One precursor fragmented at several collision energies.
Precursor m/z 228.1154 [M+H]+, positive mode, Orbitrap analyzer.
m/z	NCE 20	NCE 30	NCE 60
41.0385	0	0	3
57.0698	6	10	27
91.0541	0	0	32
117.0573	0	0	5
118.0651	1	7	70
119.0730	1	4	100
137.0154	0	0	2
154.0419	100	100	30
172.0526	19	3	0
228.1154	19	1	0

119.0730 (C8H9N+) becomes the base peak at high energy, while 154.0419 (C8H9ClN+) holds that role at low energy.
FRAGMENTS: 172.0526 C8H11ClNO+, 154.0419 C8H9ClN+, 119.0730 C8H9N+, 118.0651 C8H8N+, 91.0541 C7H7+, 57.0698 C4H9+
FORMULA: C12H18ClNO
SMILES: CC(C)(C)NCC(O)c1ccccc1Cl
